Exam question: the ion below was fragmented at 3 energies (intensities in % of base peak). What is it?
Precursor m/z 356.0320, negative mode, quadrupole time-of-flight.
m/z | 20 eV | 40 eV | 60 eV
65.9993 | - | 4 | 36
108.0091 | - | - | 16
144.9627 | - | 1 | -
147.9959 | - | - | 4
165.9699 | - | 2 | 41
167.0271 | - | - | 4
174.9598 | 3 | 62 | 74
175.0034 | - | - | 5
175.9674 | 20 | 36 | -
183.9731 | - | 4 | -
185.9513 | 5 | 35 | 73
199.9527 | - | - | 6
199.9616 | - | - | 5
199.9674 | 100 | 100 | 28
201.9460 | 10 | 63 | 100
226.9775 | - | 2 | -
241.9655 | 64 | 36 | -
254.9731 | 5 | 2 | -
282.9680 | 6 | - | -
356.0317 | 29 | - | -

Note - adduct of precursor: [M-H]-
Exercise: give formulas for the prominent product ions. 201.9460 C7H2Cl2NO2-; 185.9513 C7H2Cl2NO-; 175.9674 C6H4Cl2NO-; 165.9699 C7HClNO2-
Predicted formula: C13H13Cl2N5O3
Best-matching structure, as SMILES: CN(C)C(=O)Cn1cc(C(=O)Nc2cc(Cl)cc(Cl)c2O)nn1
